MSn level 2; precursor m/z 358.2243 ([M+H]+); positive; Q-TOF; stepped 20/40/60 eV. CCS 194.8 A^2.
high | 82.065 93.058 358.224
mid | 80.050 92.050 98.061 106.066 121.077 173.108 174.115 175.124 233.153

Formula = C19H27N5O2
Fragments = 175.124 C11H15N2+, 93.058 C6H7N+, 82.065 C5H8N+
Smiles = Cc1nn(C)c(C)c1OCC(=O)NC1CCN(Cc2ccncc2)CC1
